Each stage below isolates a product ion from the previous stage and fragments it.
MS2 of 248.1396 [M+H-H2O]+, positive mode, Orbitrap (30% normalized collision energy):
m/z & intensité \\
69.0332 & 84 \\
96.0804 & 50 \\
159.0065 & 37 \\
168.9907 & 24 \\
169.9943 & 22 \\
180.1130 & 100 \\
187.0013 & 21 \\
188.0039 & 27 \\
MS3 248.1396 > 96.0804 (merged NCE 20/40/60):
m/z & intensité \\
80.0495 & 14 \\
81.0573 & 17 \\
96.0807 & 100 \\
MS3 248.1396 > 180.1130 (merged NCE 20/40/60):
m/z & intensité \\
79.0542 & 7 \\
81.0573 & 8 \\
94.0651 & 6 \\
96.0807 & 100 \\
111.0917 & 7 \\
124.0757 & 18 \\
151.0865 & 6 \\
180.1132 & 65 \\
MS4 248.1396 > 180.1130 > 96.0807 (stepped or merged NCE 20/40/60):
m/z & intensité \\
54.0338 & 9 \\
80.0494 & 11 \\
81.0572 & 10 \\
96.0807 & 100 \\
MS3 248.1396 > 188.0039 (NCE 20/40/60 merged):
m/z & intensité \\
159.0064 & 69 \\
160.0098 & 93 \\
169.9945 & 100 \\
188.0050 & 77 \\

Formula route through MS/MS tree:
C13H18N3O2+ -(C7H8N2O2)-> C6H10N+
C13H18N3O2+ -(C4H4O)-> C9H14N3O+ -(C3H4N2O)-> C6H10N+
{"formula": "C13H19N3O3", "smiles": "Cc1noc(CC2(O)CCCN(C(=O)C3CC3)C2)n1"}
